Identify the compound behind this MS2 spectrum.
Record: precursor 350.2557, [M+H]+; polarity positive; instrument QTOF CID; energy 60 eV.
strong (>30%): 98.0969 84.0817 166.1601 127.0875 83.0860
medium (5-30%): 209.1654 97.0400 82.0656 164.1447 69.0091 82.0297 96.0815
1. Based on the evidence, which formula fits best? C18H31N5O2
2. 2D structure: CCc1noc(CN(C)C(=O)NC2CCN(CC3CCCC3)CC2)n1
